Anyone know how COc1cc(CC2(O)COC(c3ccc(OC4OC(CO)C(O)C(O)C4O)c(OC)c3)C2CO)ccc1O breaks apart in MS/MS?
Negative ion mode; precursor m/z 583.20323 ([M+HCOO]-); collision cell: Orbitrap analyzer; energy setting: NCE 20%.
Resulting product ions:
375.14176   1000
374.12973   20
373.12656   23
345.13150   148
327.12164   22
195.06564   418
179.07108   562
161.04535   32
119.03490   28
101.02438   26
89.02429   68
71.01372   28
59.01366   22
